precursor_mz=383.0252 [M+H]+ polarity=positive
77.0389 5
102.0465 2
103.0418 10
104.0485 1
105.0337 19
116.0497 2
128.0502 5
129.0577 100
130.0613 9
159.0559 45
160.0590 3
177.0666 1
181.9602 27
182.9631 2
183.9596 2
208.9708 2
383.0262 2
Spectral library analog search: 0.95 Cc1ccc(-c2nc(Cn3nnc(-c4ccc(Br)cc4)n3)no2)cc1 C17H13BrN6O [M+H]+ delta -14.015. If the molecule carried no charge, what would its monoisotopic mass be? 382.0178. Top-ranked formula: C16H11BrN6O. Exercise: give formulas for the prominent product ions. 159.0559 C9H7N2O+; 77.0389 C6H5+. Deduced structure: Brc1ccc(-c2nnn(Cc3noc(-c4ccccc4)n3)n2)cc1. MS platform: Bruker timsTOF Pro 2. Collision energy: 40 eV. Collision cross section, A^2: 186.8.
